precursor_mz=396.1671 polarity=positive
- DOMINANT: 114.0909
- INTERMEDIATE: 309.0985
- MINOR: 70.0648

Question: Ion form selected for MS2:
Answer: [M+H]+
Question: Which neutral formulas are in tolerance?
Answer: C20H27ClFN3S (0.0 ppm), C20H21N5O4 (+1.2 ppm), C11H28Cl2FN7O3 (-4.2 ppm); 53 CHNOPSFCl formulas within 5 ppm
Question: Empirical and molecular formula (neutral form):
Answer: C20H21N5O4
Question: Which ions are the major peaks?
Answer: 309.0985 C16H13N4O3+, 114.0909 C6H12NO+
Question: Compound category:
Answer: Organoheterocyclic compounds / Benzimidazoles
Question: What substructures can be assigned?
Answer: amide; tertiary amine; nitro; benzene ring; morpholine; imidazole
Question: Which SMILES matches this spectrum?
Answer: O=C(Nc1nc2ccccc2n1CCN1CCOCC1)c1cccc([N+](=O)[O-])c1
Question: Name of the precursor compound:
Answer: IRAK-1-4 Inhibitor I
Question: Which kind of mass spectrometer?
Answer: Orbitrap ID-X
Question: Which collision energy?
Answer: NCE 30
